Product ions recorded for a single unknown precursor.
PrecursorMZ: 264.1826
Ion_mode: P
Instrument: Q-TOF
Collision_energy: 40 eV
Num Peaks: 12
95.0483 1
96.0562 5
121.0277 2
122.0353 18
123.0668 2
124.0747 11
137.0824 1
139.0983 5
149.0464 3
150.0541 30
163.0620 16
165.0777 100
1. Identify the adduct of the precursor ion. [M+H]+
2. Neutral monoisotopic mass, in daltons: 263.1746
3. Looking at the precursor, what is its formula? C13H22N5O+
4. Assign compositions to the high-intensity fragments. 165.0777 C7H9N4O+; 150.0541 C6H6N4O+; 122.0353 C5H4N3O+
5. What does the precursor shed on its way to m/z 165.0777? C6H13N
6. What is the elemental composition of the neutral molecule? C13H21N5O
7. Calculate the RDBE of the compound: 6
8. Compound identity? 3-(1-cyclobutylethyl)-1-[2-(dimethylamino)pyrimidin-5-yl]urea
9. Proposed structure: CC(NC(=O)Nc1cnc(N(C)C)nc1)C1CCC1
